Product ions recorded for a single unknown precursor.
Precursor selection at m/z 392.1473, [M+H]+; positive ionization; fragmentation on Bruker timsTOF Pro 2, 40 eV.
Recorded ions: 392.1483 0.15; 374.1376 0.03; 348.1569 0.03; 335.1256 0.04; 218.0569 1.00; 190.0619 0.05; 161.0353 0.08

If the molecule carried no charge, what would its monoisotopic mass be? 391.1393. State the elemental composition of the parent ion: C19H18N7O3+. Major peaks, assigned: 218.0569 C10H8N3O3+; 190.0619 C9H8N3O2+; 161.0353 C8H5N2O2+. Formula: C19H17N7O3. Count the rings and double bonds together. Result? 15. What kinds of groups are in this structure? amide, benzene ring, pyridine, pyrimidine. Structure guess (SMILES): n1cn(C)nc1-c1cccc(NC(=O)c2cnc3c(c2)c(=O)n(C)c(=O)n3C)c1.
